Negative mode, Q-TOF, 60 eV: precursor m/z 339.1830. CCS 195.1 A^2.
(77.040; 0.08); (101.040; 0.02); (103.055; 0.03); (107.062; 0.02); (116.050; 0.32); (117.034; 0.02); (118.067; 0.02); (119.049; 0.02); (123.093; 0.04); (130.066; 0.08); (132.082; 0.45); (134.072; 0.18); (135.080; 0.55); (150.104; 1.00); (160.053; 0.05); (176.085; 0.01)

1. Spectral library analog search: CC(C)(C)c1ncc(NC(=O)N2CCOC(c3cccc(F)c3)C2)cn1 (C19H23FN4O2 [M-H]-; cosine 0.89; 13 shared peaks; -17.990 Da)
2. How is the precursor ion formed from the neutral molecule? [M-H]-
3. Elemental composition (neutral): C19H24N4O2
4. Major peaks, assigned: 160.053 C8H6N3O-; 150.104 C8H12N3-; 135.080 C9H11O-; 134.072 C7H8N3-; 132.082 C9H10N-; 130.066 C9H8N-; 116.050 C8H6N-; 77.040 C6H5-
5. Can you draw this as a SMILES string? CC(C)(C)c1ncc(NC(=O)N2CCOC(c3ccccc3)C2)cn1
